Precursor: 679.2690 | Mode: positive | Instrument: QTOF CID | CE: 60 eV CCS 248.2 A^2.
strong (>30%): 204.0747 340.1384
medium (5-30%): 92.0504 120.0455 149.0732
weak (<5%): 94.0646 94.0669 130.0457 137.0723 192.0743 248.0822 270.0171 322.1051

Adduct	[2M+H]+
Formula	C15H16F3N5O
Fragments	340.1384 C15H17F3N5O+, 204.0747 C8H9F3N3+, 94.0646 C6H8N+
Smiles	Cc1cccc(C(=O)NCc2nnc3n2CCC(C(F)(F)F)C3)n1
